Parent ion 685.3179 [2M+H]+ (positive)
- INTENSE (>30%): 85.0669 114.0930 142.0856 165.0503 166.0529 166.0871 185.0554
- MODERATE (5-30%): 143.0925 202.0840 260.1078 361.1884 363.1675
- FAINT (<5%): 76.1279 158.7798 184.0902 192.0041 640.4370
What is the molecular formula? C17H21F3N2O2. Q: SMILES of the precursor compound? CCC(C)C(=O)NCC(=O)NC1CC1c1ccccc1C(F)(F)F. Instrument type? Bruker timsTOF Pro 2. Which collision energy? 60 eV. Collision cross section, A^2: 248.2.
